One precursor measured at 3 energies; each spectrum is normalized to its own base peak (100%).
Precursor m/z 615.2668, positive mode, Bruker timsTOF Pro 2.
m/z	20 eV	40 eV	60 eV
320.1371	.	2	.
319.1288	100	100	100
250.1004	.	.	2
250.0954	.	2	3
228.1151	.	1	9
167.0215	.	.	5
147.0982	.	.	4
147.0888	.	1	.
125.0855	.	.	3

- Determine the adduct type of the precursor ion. [2M+Na]+
- Interpreted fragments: 319.1288 C15H16N6NaO+
- Provide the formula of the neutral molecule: C15H16N6O
- Connectivity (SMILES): O=C(c1n[nH]c2ccccc12)N1CCCC1Cn1ccnn1
- What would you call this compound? 3-[(2S)-2-[(1H-1,2,3-triazol-1-yl)methyl]pyrrolidine-1-carbonyl]-1H-indazole
